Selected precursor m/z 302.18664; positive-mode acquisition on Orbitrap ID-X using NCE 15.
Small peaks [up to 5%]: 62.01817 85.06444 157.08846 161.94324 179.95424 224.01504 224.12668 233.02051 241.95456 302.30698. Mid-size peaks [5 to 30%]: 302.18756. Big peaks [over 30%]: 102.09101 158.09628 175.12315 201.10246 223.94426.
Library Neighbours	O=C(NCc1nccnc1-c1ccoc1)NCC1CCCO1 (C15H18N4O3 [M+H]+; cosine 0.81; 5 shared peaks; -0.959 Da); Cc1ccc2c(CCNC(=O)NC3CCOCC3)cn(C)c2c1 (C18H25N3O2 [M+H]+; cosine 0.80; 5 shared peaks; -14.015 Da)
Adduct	[M+H]+
Formula	C17H23N3O2
Precursor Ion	C17H24N3O2+
Smiles	Cc1cccc2[nH]cc(CCNC(=O)NC3CCOCC3)c12
